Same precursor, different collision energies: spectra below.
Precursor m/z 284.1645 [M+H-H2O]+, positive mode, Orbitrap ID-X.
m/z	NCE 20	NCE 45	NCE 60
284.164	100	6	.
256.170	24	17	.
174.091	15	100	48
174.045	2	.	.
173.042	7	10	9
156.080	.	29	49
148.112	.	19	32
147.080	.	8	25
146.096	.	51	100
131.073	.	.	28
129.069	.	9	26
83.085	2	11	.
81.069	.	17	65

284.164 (C18H22NO2+) dominates at low energy and 146.096 (C10H12N+) at high energy.
Product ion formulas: 256.170 C17H22NO+; 174.091 C11H12NO+; 156.080 C11H10N+; 148.112 C10H14N+; 146.096 C10H12N+; 131.073 C9H9N+; 129.069 C10H9+; 83.085 C6H11+
Write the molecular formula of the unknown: C18H23NO3
Deduced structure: O=C(O)C1CCCCC1C(=O)Nc1cccc2c1CCCC2
